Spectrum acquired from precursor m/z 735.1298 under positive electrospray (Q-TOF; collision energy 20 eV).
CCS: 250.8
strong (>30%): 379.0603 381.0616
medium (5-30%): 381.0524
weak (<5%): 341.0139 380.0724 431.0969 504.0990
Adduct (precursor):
[2M+Na]+
MolecularFormula:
C14H17ClN4O3S
Unsaturation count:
8
